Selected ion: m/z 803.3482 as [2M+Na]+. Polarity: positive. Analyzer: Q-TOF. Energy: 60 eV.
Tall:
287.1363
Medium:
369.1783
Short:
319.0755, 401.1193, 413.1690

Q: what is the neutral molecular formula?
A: C20H26N2O6
Q: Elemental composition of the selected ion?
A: C40H52N4NaO12+
Q: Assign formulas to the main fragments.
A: 369.1783 C19H26N2NaO4+; 287.1363 C14H20N2NaO3+
Q: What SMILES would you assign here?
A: COc1ccc(C(=O)N2CCC(NC(=O)C3(C(=O)O)CCC3)CC2)c(OC)c1
